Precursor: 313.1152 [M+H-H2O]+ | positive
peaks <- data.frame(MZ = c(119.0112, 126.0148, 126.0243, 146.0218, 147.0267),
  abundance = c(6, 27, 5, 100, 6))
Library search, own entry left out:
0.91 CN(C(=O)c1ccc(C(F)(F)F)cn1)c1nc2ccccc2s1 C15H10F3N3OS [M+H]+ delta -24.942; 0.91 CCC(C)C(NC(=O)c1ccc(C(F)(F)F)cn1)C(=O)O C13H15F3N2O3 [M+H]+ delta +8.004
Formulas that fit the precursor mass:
C15H17F3N2O3 (-1.9 ppm), C10H15FN8O4 (-4.7 ppm), C11H22O11 (+6.9 ppm); 65 CHNOPSFCl formulas within 10 ppm
Candidate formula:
C15H17F3N2O3
Resolved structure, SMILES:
O=C(O)CCC1CCCN(C(=O)c2ncccc2C(F)(F)F)C1
Compound:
3-{1-[3-(trifluoromethyl)pyridine-2-carbonyl]piperidin-3-yl}propanoic acid
Instrument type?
Bruker timsTOF Pro 2
Which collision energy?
60 eV
CCS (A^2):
158.6
